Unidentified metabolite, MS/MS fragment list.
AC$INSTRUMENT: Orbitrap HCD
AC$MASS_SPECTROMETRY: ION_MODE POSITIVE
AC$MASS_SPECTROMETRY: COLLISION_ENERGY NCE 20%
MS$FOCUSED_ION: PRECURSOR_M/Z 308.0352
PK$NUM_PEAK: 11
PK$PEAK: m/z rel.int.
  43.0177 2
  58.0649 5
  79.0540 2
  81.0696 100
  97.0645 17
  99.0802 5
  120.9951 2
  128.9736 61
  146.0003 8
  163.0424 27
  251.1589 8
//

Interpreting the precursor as [M+H]+ gives M = 308.0352 - 1.0073, i.e. 307.0279 Da.
Of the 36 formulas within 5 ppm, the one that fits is C11H14ClNO5S (-0.6 ppm, RDBE 5).
Identify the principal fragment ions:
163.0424 C6H11O3S+, loss of C5H4ClNO2
146.0003 C5H5ClNO2+, loss of C6H10O3S
128.9736 C5H2ClO2+, loss of C6H13NO3S
97.0645 C6H9O+, loss of C5H6ClNO4S
81.0696 C6H9+, loss of C5H6ClNO5S
Bond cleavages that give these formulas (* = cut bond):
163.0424 *S(=O)(=O)CC1CCCCO1
146.0003 *NC(=O)c1ccc(Cl)o1
128.9736 *C(=O)c1ccc(Cl)o1
97.0645 *CC1CCCCO1
Hence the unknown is O=C(NS(=O)(=O)CC1CCCCO1)c1ccc(Cl)o1, corresponding to C11H14ClNO5S.
